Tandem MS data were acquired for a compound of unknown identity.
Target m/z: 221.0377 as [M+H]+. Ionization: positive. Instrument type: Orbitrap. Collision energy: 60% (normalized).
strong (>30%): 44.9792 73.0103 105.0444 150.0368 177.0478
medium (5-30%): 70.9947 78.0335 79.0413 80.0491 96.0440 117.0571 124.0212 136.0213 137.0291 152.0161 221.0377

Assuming [M+H]+, subtracting the adduct gives 221.0377 - 1.0073 = 220.0304 Da for the neutral.
Mass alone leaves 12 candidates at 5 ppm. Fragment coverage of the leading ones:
C10H8N2O2S -1.0 ppm, 100%
C7H12ClF3S +1.8 ppm, 32%
C5H9ClN6S +2.9 ppm, 38%
C7H6F2N2O4 +3.9 ppm, 29%
C5H8F4N2OS +4.9 ppm, 33%
Only C10H8N2O2S explains m/z 177.0478, assigning it to C9H9N2S+; C5H9ClN6S does not.
The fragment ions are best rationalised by C10H8N2O2S (delta -1.0 ppm, RDBE 8).
Fragment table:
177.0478 C9H9N2S+, loss of carbon dioxide (CO2)
80.0491 C5H6N+, loss of C5H3NO2S
79.0413 C5H5N+, loss of C5H4NO2S
78.0335 C5H4N+, loss of C5H5NO2S
Structural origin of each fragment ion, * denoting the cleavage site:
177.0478 *c1sc(-c2cccnc2)nc1C
80.0491 *c1cccnc1
79.0413 *c1cccnc1
78.0335 *c1cccnc1
Structure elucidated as Cc1nc(-c2cccnc2)sc1C(=O)O; its formula is C10H8N2O2S.
